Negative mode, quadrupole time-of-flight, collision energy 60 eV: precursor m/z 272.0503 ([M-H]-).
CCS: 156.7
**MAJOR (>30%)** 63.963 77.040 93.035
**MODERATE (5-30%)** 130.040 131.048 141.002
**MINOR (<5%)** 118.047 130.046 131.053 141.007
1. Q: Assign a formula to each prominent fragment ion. 141.002 C6H5O2S-, 130.040 C7H4N3-, 77.040 C6H5-, 63.963 O2S-
2. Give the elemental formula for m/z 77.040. C6H5-
3. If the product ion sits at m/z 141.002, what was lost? C7H5N3
4. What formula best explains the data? C13H11N3O2S
5. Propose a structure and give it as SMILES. c1nc2c(NS(=O)(=O)c3ccccc3)cccc2[nH]1
